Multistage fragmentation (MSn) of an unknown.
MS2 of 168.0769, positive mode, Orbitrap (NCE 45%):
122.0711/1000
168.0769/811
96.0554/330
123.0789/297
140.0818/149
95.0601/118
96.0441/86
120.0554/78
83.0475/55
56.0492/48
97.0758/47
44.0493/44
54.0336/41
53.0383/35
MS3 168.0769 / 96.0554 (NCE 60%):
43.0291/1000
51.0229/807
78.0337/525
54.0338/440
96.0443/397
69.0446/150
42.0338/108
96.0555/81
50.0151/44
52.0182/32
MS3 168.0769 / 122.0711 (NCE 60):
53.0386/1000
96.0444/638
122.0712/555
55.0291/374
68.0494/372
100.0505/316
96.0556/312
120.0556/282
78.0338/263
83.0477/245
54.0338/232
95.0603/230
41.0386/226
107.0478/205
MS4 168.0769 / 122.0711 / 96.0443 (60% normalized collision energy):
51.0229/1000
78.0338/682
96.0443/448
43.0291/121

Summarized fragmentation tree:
C7H10N3O2+, minus C3H4O2 gives C4H6N3+
C7H10N3O2+, minus CH2O2 gives C6H8N3+
- Which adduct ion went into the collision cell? [M+H]+
- What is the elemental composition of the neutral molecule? C7H9N3O2
- Tentative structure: O=C(O)C1CCCc2ncnn21
